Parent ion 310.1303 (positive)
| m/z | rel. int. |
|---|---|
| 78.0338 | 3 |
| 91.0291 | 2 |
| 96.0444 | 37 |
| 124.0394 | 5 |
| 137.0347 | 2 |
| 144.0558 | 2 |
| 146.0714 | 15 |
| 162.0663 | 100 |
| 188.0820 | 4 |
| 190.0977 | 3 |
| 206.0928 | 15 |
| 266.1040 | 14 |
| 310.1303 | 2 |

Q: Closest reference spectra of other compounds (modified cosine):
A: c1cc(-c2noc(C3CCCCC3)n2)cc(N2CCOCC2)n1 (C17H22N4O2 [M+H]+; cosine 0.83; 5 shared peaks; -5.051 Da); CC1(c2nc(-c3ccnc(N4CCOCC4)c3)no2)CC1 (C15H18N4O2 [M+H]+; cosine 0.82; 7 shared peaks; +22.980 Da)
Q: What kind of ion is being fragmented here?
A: [M+H]+
Q: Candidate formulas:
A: C16H15N5O2 (+1.5 ppm), C10H21Cl2N7 (-1.7 ppm), C8H16F5N5O2 (+2.0 ppm), C14H20N3O3P (-3.9 ppm); 15 CHNOPSFCl formulas within 5 ppm
Q: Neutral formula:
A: C16H15N5O2
Q: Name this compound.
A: 4-{4-[5-(PYRIDIN-2-YL)-1,2,4-OXADIAZOL-3-YL]PYRIDIN-2-YL}MORPHOLINE
Q: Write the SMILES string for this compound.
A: c1ccc(-c2nc(-c3ccnc(N4CCOCC4)c3)no2)nc1
Q: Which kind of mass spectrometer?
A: Orbitrap ID-X
Q: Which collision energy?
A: 60% (normalized)
